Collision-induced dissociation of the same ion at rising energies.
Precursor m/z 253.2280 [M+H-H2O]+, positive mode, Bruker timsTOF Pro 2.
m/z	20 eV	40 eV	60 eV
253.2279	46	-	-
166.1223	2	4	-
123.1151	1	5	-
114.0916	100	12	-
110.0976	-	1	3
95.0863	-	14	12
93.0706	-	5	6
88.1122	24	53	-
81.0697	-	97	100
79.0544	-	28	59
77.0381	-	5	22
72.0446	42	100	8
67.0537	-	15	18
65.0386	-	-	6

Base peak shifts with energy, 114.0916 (C6H12NO+) first, then 81.0697 (C6H9+) at the top of the ramp.
Q: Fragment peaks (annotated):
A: 114.0916 C6H12NO+; 95.0863 C7H11+; 88.1122 C5H14N+; 81.0697 C6H9+; 79.0544 C6H7+; 72.0446 C3H6NO+; 67.0537 C5H7+
Q: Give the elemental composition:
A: C15H30N2O2
Q: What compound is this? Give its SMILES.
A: CCN(C(=O)NCCCC1CCCCC1O)C(C)C
Q: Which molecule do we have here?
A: 3-ethyl-1-[3-(2-hydroxycyclohexyl)propyl]-3-(propan-2-yl)urea
